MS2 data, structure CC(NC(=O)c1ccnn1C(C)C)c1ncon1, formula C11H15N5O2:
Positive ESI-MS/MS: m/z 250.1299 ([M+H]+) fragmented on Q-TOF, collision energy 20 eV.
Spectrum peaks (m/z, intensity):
94.040: 4% <C4H4N3+> | 95.025: 68% <C4H3N2O+> | 97.040: 8% <C4H5N2O+> | 138.067: 100% <C6H8N3O+> | 163.063: 3% | 190.073: 15% <C8H8N5O+> | 208.084: 48% <C8H10N5O2+> | 250.131: 2% <C11H16N5O2+>
